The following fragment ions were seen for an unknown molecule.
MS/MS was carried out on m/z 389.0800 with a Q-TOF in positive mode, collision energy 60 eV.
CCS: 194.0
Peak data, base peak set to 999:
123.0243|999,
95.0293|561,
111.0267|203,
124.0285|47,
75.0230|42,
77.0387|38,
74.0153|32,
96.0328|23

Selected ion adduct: [M+H]+
Calculated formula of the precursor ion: C19H18FN2O2S2+
Which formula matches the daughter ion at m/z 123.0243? C7H4FO+
Provide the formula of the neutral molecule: C19H17FN2O2S2
Unsaturation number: 12
Moieties: amide, benzene ring, thiophene, aryl fluoride
Give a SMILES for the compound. C(=O)(NCCc1cccs1)c1sc(NC(=O)c2cccc(F)c2)cc1C
